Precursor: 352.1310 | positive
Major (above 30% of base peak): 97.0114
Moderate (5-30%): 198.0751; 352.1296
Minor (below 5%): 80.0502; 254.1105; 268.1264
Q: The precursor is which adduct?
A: [M+H]+
Q: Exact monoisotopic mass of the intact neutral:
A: 351.1253
Q: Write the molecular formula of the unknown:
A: C16H21N3O4S
Q: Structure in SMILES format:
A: CC(C)c1nc(S(=O)(=O)Nc2ccc(C(C)(C)C(=O)O)cc2)c[nH]1
Q: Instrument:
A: Bruker timsTOF Pro 2
Q: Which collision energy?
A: stepped 20/40/60 eV
Q: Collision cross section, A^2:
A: 175.3
